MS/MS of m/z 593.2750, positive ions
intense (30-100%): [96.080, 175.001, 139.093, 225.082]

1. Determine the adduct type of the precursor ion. [2M+H]+
2. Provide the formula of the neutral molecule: C15H18F2N2O2
3. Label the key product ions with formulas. 96.080 C6H10N+
4. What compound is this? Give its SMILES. O=C(NCCc1cccc(F)c1F)N1CC(O)(C2CC2)C1
5. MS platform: Bruker timsTOF Pro 2
6. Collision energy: 60 eV
7. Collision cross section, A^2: 227.3
